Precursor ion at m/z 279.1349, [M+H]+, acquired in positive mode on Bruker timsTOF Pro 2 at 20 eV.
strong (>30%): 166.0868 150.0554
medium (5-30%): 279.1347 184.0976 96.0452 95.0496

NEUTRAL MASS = 278.1267
PRECURSOR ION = C14H19N2O4+
FRAGMENTS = 184.0976 C9H14NO3+; 166.0868 C9H12NO2+; 150.0554 C8H8NO2+; 96.0452 C5H6NO+; 95.0496 C6H7O+
FORMULA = C14H18N2O4
RDBE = 7
GROUPS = carboxylic acid, amide, pyridine
SMILES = O=C(CCn1ccccc1=O)NC1CCCC1C(=O)O
